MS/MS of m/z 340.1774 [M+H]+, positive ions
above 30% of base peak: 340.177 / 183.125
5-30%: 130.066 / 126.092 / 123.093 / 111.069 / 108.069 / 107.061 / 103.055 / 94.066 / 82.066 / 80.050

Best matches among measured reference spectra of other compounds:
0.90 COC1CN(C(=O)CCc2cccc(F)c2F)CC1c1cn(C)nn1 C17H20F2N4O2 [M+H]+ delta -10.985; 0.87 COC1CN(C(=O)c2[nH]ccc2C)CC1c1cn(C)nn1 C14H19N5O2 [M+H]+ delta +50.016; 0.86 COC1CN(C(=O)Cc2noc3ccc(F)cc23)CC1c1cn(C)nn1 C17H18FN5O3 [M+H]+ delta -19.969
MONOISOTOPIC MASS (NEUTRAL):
339.1695
Formulas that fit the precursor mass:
C18H21N5O2 (+1.8 ppm), C14H26FNO7 (+2.3 ppm), C18H26FNO2S (+9.7 ppm); 33 CHNOPSFCl formulas within 10 ppm
What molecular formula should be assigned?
C18H21N5O2
Which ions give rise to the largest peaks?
183.125 C8H15N4O+, 130.066 C9H8N+, 126.092 C7H12NO+, 108.069 C6H8N2+, 107.061 C6H7N2+, 103.055 C8H7+, 94.066 C6H8N+, 82.066 C5H8N+
Hydrogen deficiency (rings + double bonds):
11
Predicted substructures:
amide, methoxy, nitrile, benzene ring, pyrrolidine
Tentative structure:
COC1CN(C(=O)CCc2ccc(C#N)cc2)CC1c1cn(C)nn1
Which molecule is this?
4-{3-[(3S,4S)-3-methoxy-4-(1-methyl-1H-1,2,3-triazol-4-yl)pyrrolidin-1-yl]-3-oxopropyl}benzonitrile
Instrument:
Bruker timsTOF Pro 2
CE:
stepped 20/40/60 eV
CCS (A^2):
169.6
